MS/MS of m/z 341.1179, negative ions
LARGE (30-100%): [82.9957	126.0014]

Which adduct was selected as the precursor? [M+HCOO]-. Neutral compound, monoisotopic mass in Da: 296.1195. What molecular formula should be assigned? C14H20N2O3S. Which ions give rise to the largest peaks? 126.0014 C5H4NOS-; 82.9957 C4H3S-. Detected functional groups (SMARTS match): amide, methoxy, thiophene. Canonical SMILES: CC1(OC)CC(NC(=O)c2cc(C(N)=O)cs2)C1(C)C. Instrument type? Bruker timsTOF Pro 2. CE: 60 eV. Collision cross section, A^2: 179.8.
